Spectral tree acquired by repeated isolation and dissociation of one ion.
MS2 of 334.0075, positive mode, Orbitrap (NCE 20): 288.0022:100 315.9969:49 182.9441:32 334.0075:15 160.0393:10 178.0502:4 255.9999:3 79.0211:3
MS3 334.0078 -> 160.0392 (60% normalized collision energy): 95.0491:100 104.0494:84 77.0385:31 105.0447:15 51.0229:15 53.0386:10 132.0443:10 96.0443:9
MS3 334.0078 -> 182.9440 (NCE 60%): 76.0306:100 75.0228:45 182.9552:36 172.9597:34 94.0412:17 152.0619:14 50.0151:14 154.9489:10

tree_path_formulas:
C15H13BrNO3+ -(C6H7BrO)-> C9H6NO2+
C15H13BrNO3+ -(C8H9NO2)-> C7H4BrO+
1. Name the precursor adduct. [M+H]+
2. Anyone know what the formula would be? C15H12BrNO3
3. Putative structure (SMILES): c1cc(C(=O)c2cccc(CC(=O)O)c2N)ccc1Br
4. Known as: Bromfenac
